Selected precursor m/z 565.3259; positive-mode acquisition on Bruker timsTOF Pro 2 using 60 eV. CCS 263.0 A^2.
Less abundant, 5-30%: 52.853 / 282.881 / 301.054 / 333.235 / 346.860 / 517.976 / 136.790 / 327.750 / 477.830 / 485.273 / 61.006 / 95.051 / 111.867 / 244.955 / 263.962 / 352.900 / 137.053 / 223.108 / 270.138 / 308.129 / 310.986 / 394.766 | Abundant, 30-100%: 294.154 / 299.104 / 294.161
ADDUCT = [2M+Na]+
NEUTRAL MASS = 271.1685
PRECURSOR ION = C32H42N6NaO2+
FORMULA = C16H21N3O
RDBE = 8
GROUPS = amide, nitrile, pyrrolidine
SMILES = c1c(C#N)cc(C(=O)N2CCC3(CCCCC3)C2)n1C
NAME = 5-{2-azaspiro[4.5]decane-2-carbonyl}-1-methyl-1H-pyrrole-3-carbonitrile
